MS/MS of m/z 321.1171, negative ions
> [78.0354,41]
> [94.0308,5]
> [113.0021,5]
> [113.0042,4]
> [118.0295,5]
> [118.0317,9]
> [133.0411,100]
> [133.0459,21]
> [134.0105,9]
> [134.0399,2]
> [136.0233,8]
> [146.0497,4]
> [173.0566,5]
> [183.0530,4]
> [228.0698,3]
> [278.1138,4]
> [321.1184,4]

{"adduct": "[M-H]-", "formula": "C15H16F2N4O2", "smiles": "CN(Cc1ccncc1)C(=O)Nc1cccc(OCC(F)F)n1", "instrument": "Bruker timsTOF Pro 2", "collision_energy": "40 eV", "ccs": "175.7"}
